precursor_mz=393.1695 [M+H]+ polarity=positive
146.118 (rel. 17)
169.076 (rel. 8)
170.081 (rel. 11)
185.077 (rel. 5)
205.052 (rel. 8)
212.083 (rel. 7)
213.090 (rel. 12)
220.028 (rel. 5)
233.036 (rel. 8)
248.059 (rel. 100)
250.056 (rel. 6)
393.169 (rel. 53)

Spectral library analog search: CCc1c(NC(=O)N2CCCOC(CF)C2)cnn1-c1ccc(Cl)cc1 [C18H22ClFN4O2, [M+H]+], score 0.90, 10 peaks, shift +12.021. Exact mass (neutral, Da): 392.1615. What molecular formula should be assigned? C19H25ClN4O3. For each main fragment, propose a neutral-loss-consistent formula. 248.059 C12H11ClN3O+, 220.028 C10H7ClN3O+, 212.083 C12H10N3O+, 205.052 C11H10ClN2+, 170.081 C8H12NO3+, 169.076 C11H9N2+, 146.118 C7H16NO2+. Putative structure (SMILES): CCOCC1CN(C(=O)Nc2cnn(-c3ccc(Cl)cc3)c2CC)CCO1. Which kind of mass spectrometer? Bruker timsTOF Pro 2. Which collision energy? 20/40/60 eV combined. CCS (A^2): 200.1.
